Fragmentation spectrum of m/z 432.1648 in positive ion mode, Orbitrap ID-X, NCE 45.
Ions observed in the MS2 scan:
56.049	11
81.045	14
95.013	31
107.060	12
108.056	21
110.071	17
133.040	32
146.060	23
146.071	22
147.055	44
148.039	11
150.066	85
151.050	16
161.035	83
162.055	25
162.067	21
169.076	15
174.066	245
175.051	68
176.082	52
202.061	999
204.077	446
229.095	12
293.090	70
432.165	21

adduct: [M+H]+
neutral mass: 431.1569
precursor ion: C21H21F3N5O2+
fragments: 204.077 C10H10N3O2+; 202.061 C10H8N3O2+; 175.051 C9H7N2O2+; 174.066 C9H8N3O+; 161.035 C8H5N2O2+
formula: C21H20F3N5O2
groups: amide, aniline nitrogen, benzene ring, pyridine, piperazine, pyrazole, trifluoromethyl
smiles: Cn1cc(-n2cc(C(=O)N3CCN(c4cccc(C(F)(F)F)c4)CC3)ccc2=O)cn1
